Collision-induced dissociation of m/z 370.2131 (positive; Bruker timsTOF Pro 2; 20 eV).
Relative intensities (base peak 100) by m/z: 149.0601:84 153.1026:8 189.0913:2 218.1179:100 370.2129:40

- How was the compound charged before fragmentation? [M+H]+
- Candidate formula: C21H27N3O3
- Best-matching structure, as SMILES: CN(C)Cc1cc(OC2CCN(Cc3ccc4c(c3)OCCO4)C2)ccn1
